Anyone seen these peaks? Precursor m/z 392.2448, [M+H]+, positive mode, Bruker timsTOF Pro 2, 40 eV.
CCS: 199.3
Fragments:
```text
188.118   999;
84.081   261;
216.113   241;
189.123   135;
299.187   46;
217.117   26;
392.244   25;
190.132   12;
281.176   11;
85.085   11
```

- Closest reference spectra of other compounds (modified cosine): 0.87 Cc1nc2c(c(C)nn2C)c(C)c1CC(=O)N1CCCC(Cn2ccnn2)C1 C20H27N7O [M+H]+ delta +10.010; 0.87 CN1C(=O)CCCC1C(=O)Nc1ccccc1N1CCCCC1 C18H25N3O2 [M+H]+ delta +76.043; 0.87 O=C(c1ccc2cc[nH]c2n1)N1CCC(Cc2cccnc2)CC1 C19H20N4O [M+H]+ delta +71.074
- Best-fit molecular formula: C23H29N5O
- Key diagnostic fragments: 84.081 = tetrahydropyridinium (piperidine type)
- Groups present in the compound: amide; aniline nitrogen; benzene ring; pyridine; piperidine; pyrazole
- Annotated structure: Cc1nc2c(c(C)nn2C)c(C)c1CC(=O)N1CCCC(Nc2ccccc2)C1
